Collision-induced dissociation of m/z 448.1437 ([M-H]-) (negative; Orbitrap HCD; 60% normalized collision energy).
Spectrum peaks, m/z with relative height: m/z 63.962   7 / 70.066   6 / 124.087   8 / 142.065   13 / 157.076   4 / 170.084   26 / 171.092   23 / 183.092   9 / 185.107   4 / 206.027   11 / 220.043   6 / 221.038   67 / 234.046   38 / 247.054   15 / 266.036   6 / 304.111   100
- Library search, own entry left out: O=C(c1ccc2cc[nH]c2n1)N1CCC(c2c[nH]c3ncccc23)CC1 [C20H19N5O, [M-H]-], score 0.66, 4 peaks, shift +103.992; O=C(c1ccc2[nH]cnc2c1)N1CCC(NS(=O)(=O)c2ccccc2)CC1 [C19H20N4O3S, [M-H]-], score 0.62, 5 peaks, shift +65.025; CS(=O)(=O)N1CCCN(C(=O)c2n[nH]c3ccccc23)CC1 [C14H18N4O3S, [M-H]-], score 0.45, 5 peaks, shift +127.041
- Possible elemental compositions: C23H23N5O3S (-2.6 ppm), C14H25FN9O3PS (-2.9 ppm), C15H25ClFN9O2S (-3.3 ppm), C15H30ClFN3O7P (+3.5 ppm), C19H26ClF2N3O5 (-4.3 ppm); 107 CHNOPSFCl formulas within 5 ppm
- Which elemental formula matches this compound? C23H23N5O3S
- Deduce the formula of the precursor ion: C23H22N5O3S-
- MS2 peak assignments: 304.111 C15H18N3O2S-; 247.054 C12H11N2O2S-; 221.038 C10H9N2O2S-; 220.043 C11H10NO2S-; 206.027 C10H8NO2S-; 124.087 C6H10N3-; 70.066 C4H8N-; 63.962 O2S-
- What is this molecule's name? N-(3-CYANOPHENYL)-4-(4-METHYL-1,1-DIOXIDO-5-PHENYL-3-ISOTHIAZOLYL)-1,4-DIAZEPANE-1-CARBOXAMIDE
- Elucidated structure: CC1=C(c2ccccc2)S(=O)(=O)N=C1N1CCCN(C(=O)Nc2cccc(C#N)c2)CC1
